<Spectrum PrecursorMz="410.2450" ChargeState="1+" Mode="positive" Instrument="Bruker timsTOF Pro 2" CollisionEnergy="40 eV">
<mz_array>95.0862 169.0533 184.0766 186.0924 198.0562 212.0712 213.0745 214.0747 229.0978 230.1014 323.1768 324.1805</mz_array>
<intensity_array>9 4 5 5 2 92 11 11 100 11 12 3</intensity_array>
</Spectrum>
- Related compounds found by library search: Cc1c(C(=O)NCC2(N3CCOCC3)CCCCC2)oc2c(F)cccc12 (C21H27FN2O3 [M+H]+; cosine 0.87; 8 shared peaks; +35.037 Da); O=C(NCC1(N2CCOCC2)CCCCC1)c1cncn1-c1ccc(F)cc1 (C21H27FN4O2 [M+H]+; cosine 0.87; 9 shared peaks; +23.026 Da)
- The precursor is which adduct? [M+H]+
- What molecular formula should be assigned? C24H31N3O3
- Structure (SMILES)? COc1ccc(C(=O)NC(C)C2(N3CCOCC3)CCCC2)cc1-c1ccccn1
